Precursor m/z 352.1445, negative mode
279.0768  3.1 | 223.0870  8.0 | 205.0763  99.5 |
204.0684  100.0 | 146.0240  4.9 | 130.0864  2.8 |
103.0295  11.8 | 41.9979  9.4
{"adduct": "[M-H]-", "neutral_mass": "353.1528", "formula": "C23H19N3O", "precursor_ion": "C23H18N3O-", "fragments": "205.0763 C14H9N2-; 204.0684 C14H8N2-; 41.9979 CNO-", "diagnostic_ions": "41.9979 = cyanate", "smiles": "c1ncccc1-c1cc(C(=O)NCCc2ccccc2)c2ccccc2n1", "instrument": "Orbitrap ID-X", "collision_energy": "NCE 60"}
